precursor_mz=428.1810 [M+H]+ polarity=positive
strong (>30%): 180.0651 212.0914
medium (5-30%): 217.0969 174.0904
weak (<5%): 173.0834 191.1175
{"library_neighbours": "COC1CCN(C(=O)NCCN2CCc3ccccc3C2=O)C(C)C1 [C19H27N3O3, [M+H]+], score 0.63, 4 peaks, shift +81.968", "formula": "C22H25N3O6", "fragments": "217.0969 C12H13N2O2+, 212.0914 C10H14NO4+, 180.0651 C9H10NO3+, 174.0904 C11H12NO+", "smiles": "COC(=O)c1cc(OC)c(OC)cc1NC(=O)NCCc1c[nH]c2ccc(OC)cc12", "instrument": "Orbitrap ID-X", "collision_energy": "NCE 20"}
